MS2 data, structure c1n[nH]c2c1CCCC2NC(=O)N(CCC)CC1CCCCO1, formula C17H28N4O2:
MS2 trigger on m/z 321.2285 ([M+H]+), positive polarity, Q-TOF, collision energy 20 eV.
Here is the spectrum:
strong (>30%): 158.1545 [C9H20NO+]
medium (5-30%): 121.0765 [C7H9N2+] 184.1335 [C10H18NO2+] 201.1601 [C10H21N2O2+] 321.2288 [C17H29N4O2+]
Ion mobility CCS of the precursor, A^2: 178.5
